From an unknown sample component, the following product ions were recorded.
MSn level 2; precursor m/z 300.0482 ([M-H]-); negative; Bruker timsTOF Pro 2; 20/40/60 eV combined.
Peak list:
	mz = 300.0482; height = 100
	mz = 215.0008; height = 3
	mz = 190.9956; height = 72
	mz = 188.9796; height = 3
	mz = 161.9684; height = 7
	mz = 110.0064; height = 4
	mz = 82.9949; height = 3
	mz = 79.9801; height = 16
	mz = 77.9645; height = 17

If [M-H]- is correct, the neutral compound is 300.0482 + 1.0073 = 301.0555 Da.
There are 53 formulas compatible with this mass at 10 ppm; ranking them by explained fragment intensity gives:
C9H20NO4PS2 -5.5 ppm, 100%
C7H14F2N5O2PS -6.4 ppm, 100%
C11H15N3O3S2 0.0 ppm, 98%
C8H16FN3O4S2 -3.8 ppm, 98%
C12H16NO4PS +5.7 ppm, 98%
Result: C11H15N3O3S2 (0.0 ppm, RDBE 6). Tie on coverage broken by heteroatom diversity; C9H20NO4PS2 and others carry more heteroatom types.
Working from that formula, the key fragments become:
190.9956 C5H7N2O2S2-, loss of C6H7NO
161.9684 C4H4NO2S2-, loss of C7H10N2O
110.0064 C5H4NS-, loss of C6H10N2O3S
79.9801 H2NO2S-, loss of C11H12N2OS
77.9645 NO2S-, loss of C11H14N2OS
All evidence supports C11H15N3O3S2 with the connectivity c1(C)noc(C)c1CNCc1ccsc1S(N)(=O)=O.
